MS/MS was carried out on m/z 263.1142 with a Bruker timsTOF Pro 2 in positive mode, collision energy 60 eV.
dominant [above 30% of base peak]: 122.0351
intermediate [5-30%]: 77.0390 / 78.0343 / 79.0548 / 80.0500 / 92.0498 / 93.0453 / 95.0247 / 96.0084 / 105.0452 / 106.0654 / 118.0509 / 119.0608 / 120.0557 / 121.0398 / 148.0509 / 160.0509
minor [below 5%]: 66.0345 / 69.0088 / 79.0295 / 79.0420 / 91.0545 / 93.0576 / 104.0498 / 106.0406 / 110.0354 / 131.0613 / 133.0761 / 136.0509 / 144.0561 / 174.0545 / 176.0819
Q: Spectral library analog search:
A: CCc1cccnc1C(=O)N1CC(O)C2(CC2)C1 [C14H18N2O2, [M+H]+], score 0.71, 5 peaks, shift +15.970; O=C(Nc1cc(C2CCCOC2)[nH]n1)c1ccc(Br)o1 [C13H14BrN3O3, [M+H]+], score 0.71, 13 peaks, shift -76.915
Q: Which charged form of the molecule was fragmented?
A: [M+H]+
Q: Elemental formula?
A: C12H14N4O3
Q: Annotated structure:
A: O=C(Nc1cc(C2CCCOC2)[nH]n1)c1ccon1
